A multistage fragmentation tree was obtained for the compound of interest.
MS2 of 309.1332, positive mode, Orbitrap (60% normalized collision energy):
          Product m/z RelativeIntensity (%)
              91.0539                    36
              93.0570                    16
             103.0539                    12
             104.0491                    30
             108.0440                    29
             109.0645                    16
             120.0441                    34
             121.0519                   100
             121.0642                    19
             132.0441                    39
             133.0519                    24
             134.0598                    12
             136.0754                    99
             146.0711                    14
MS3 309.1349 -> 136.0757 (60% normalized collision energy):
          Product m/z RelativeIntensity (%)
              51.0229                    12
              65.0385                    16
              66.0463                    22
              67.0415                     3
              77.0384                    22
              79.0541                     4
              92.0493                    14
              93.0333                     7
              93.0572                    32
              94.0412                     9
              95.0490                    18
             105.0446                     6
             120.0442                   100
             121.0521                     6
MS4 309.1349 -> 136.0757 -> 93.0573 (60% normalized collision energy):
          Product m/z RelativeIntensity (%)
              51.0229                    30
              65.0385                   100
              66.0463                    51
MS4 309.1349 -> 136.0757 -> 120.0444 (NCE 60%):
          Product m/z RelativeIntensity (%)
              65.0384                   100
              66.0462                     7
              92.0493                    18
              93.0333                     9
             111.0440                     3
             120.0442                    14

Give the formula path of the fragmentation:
C17H17N4O2+ -(C9H7N3O)-> C8H10NO+ -(C2H3O)-> C6H7N+
C17H17N4O2+ -(C9H7N3O)-> C8H10NO+ -(CH4)-> C7H6NO+
What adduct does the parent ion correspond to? [M+H]+. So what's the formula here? C17H16N4O2. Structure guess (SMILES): COc1ccccc1NC(=O)Cn1cc(-c2ccccc2)nn1.
